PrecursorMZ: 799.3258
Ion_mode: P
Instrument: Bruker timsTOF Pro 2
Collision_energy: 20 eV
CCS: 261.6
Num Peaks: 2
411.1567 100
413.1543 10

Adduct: [2M+Na]+
Formula: C20H25ClN4O2
